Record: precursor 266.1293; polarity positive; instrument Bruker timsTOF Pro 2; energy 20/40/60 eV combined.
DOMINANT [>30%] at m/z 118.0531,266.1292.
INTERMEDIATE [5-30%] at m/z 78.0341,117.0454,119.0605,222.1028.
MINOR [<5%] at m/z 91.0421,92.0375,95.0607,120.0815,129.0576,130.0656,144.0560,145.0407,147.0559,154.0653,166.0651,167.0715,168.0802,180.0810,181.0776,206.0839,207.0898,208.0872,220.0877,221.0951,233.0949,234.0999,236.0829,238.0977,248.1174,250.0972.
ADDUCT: [M+H]+
NEUTRAL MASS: 265.1215
PRECURSOR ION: C16H16N3O+
FRAGMENTS: 222.1028 C14H12N3+; 147.0559 C8H7N2O+; 119.0605 C7H7N2+; 118.0531 C7H6N2+; 117.0454 C7H5N2+
FORMULA: C16H15N3O
RDBE: 11
GROUPS: amide, benzene ring, pyridine, imidazole
SMILES: CCc1ccccc1NC(=O)c1ccc2nccn2c1
NAME: N-(2-ethylphenyl)imidazo[1,2-a]pyridine-6-carboxamide
